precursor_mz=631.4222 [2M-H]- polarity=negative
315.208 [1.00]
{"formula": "C19H28N2O2", "rdbe": "7", "instrument": "Bruker timsTOF Pro 2", "collision_energy": "40 eV", "ccs": "256.5"}
